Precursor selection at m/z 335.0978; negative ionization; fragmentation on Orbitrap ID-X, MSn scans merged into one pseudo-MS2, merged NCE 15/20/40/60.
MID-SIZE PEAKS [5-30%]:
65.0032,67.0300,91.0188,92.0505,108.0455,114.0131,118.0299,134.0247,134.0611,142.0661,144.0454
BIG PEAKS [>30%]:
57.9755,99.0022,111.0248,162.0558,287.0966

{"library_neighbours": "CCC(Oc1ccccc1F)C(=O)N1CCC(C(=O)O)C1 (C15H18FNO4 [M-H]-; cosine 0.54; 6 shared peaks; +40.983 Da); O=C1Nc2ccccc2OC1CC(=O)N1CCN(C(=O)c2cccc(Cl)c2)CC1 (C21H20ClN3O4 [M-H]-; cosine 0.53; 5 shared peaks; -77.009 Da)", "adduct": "[M-H]-", "neutral_mass": "336.1056", "formula": "C15H17FN4O2S", "fragments": "287.0966 C14H15N4OS-; 162.0558 C9H8NO2-; 144.0454 C9H6NO-; 134.0611 C8H8NO-; 111.0248 C6H4FO-; 108.0455 C6H6NO-; 99.0022 C3H3N2S-; 92.0505 C6H6N-", "smiles": "Cc1nnc(N2CC(NC(=O)C(C)Oc3ccccc3F)C2)s1"}
